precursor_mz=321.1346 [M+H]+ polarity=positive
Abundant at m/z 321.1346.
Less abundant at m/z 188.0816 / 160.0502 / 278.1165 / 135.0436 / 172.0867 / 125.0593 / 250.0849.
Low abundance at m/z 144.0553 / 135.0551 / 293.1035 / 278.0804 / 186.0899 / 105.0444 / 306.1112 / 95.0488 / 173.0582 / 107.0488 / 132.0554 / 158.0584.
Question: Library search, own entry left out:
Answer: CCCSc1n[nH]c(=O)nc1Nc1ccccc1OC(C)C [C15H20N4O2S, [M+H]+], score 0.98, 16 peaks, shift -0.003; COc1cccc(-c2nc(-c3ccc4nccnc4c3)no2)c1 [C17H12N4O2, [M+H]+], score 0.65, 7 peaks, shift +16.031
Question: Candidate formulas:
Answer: C18H16N4O2 (0.0 ppm), C11H21F4N2O2P (-1.1 ppm), C18H24OS2 (+1.5 ppm), C11H13FN10O (+4.8 ppm); 27 CHNOPSFCl formulas within 5 ppm
Question: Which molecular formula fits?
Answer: C18H16N4O2
Question: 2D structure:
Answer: CCn1cnc2ccc(-c3noc(-c4cccc(OC)c4)n3)cc21
Question: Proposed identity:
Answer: 1-ETHYL-6-[5-(3-METHOXYPHENYL)-1,2,4-OXADIAZOL-3-YL]-1H-1,3-BENZODIAZOLE
Question: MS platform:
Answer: Orbitrap ID-X
Question: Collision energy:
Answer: stepped or merged NCE 20/60
